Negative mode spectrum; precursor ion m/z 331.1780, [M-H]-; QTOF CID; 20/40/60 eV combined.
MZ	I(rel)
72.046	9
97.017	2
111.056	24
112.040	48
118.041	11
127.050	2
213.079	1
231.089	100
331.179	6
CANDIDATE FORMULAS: C17H24N4O3 (+1.3 ppm), C12H27F3N4OS (-1.5 ppm), C14H25FN4O4 (-2.1 ppm), C16H29ClN2O3 (-4.2 ppm), C17H29FO3S (+9.4 ppm); 26 CHNOPSFCl formulas within 10 ppm
FORMULA: C17H24N4O3
RDBE: 8
SMILES: CN(Cc1nc(-c2cccnc2)no1)C(=O)CC(O)CC(C)(C)C
